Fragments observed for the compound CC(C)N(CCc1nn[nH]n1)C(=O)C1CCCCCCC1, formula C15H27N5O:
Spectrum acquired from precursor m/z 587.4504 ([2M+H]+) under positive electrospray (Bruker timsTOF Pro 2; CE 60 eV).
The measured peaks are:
92.028 74
111.117 63 C8H15+
193.104 100
220.099 23
224.200 29 C14H26NO+
